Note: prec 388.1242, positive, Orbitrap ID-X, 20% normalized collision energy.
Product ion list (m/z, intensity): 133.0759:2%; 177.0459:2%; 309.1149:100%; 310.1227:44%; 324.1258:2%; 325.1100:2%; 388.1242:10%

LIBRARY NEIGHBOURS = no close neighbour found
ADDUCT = [M+H]+
CANDIDATE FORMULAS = C20H22ClN3OS (-0.7 ppm), C18H18FN5O2S (+1.0 ppm), C10H22F5N5OS2 (-4.3 ppm), C17H20ClF6N (-5.0 ppm); 64 CHNOPSFCl formulas within 5 ppm
FORMULA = C18H18FN5O2S
RDBE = 12
SMILES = COc1cc(F)ccc1-c1ncnc(Nc2cccc(CS(C)(=N)=O)c2)n1
NAME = Atuveciclib
